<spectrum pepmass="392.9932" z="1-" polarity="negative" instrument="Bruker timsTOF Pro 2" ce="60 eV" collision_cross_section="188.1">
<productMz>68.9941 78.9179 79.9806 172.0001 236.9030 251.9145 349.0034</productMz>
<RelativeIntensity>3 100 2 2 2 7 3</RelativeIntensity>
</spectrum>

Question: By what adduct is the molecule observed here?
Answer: [M-H]-
Question: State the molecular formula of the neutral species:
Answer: C13H16BrFN2O4S
Question: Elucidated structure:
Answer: O=C(O)CN1CCC(NS(=O)(=O)c2ccc(F)c(Br)c2)CC1
